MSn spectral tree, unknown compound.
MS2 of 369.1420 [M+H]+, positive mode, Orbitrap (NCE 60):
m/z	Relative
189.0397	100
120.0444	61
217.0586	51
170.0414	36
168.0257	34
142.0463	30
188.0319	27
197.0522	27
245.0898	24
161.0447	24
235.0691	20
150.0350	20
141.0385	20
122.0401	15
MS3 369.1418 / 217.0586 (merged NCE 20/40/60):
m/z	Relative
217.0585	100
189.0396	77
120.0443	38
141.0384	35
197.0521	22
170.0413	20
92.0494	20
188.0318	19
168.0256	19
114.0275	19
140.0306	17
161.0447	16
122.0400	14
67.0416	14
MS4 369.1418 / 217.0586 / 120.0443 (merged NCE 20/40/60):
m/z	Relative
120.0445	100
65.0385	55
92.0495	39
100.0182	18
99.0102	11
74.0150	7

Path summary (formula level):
C18H20F3N2O3+, minus C9H12O2 gives C9H8F3N2O+, minus C2H2F3N gives C7H6NO+
Neutral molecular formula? C18H19F3N2O3. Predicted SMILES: COc1ccc(OCCCn2nc(C3CC3)cc(C(F)(F)F)c2=O)cc1.
